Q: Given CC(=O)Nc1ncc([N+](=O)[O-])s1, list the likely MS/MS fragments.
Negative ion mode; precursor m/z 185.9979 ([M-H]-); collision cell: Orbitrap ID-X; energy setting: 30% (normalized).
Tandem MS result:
Dominant [> 30 %] at m/z 95.9784 [C3N2S-]	138.9968 [C5H3N2OS-].
Intermediate [5–30 %] at m/z 45.9930 [NO2-]	57.9752	112.9811 [C3HN2OS-]	113.9890 [C3H2N2OS-].
Minor [≤ 5 %] at m/z 81.9753 [C3NS-]	83.0247	155.9995 [C5H4N2O2S-].
